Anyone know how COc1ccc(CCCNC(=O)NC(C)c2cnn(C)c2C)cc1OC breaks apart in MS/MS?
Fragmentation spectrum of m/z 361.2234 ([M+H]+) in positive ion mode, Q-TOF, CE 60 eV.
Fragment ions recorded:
short [<5%]: 67.042 [C4H5N+], 70.029 [C3H4NO+], 80.050 [C5H6N+], 95.060 [C5H7N2+], 166.098 [C8H12N3O+]
medium [5-30%]: 82.065, 97.076 [C5H9N2+]
tall [>30%]: 123.092 [C7H11N2+]
CCS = 176.5
